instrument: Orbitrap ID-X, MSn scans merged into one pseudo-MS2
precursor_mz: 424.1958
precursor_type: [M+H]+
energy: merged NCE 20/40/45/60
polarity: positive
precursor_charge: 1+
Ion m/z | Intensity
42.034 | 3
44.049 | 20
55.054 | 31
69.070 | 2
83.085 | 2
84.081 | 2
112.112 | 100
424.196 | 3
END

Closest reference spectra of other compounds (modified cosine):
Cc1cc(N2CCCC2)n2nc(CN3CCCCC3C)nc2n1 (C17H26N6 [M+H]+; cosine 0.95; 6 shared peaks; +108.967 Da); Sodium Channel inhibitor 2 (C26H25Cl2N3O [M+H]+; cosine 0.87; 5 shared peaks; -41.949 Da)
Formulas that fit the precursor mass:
C15H30N5O7P (+0.6 ppm), C20H24F3N5O2 (+0.7 ppm), C18H29F3N3O3P (-3.2 ppm), C14H26F5N5O4 (-4.7 ppm); 59 CHNOPSFCl formulas within 5 ppm
Composition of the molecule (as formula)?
C20H24F3N5O2
Identify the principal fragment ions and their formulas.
112.112 C7H14N+, 55.054 C4H7+, 44.049 C2H6N+, 42.034 C2H4N+
Signature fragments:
84.081 = tetrahydropyridinium (piperidine type)
Structural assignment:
CC1CCCCN1CC(=O)Nc1ccc(F)c(NC(=O)c2cnn(C)c2C(F)F)c1
